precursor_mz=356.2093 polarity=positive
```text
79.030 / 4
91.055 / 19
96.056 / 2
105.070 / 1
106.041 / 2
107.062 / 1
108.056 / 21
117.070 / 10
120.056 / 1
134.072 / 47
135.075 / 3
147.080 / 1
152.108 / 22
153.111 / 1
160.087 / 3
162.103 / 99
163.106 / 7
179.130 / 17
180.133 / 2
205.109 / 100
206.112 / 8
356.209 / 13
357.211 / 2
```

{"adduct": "[M+H]+", "formula": "C19H25N5O2", "fragments": "205.109 C10H13N4O+, 179.130 C9H15N4+, 162.103 C9H12N3+, 152.108 C9H14NO+, 134.072 C7H8N3+, 117.070 C9H9+, 108.056 C5H6N3+, 91.055 C7H7+", "diagnostic_ions": "91.055 = benzyl/tropylium", "smiles": "O=C(NC(CO)Cc1ccccc1)NC1CCCN(c2ncccn2)C1", "instrument": "Bruker timsTOF Pro 2", "collision_energy": "20/40/60 eV combined", "ccs": "180.9"}
